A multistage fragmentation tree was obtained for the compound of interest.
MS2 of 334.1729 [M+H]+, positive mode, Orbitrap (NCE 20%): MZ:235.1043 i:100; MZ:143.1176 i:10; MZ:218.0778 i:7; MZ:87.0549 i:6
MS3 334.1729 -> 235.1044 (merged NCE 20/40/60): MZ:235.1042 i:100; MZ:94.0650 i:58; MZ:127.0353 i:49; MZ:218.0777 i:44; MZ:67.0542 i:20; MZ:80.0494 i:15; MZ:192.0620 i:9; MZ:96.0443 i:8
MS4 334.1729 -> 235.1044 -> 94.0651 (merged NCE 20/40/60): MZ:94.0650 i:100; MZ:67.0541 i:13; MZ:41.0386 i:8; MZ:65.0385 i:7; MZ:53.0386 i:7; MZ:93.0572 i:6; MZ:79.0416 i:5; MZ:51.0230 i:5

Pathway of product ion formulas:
C18H22F2N3O+ -(C5H9NO)-> C13H13F2N2+ -(C7H5F2N)-> C6H8N+
Question: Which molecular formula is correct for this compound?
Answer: C18H21F2N3O
Question: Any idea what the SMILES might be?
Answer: C1CN(C(=O)NC(C)(C)C)C(c2ccc(F)c(F)c2)c2cccn21
